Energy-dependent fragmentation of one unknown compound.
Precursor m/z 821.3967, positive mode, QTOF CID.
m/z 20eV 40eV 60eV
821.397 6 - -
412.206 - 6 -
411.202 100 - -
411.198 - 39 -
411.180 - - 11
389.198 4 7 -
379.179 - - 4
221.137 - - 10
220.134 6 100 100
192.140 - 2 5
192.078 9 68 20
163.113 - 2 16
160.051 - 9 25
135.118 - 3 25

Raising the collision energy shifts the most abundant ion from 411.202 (C22H27N4O4+) to 220.134 (C13H18NO2+).
- What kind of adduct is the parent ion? [2M+H]+
- Which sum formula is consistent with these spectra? C22H26N4O4
- Name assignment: methyl 5-{2-[(adamantan-1-yl)formamido]acetamido}-1H-indazole-3-carboxylate
- Best-matching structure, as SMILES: C(=O)(CNC(=O)C12CC3CC(CC(C3)C1)C2)Nc1ccc2[nH]nc(C(=O)OC)c2c1
